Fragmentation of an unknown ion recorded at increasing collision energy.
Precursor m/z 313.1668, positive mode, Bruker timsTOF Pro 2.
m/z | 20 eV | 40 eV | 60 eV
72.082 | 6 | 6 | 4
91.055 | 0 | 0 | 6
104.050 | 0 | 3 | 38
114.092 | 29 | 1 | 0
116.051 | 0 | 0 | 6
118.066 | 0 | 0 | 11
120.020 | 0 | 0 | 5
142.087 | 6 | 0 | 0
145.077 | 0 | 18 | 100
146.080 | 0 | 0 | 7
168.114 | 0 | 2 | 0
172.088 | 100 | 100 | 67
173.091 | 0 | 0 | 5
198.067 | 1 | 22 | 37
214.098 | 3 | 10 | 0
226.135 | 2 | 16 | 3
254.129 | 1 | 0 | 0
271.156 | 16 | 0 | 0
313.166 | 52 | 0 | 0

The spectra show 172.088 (C10H10N3+) as the strongest signal at low energy, with 145.077 (C9H9N2+) taking its place at high energy.
ADDUCT: [M+H-H2O]+
FRAGMENTS: 271.156 C15H19N4O+, 172.088 C10H10N3+, 145.077 C9H9N2+, 118.066 C8H8N+, 114.092 C6H12NO+, 104.050 C7H6N+
FORMULA: C17H22N4O3
SMILES: CCn1cc(C2OCCCC2NC(=O)Cn2ccccc2=O)cn1
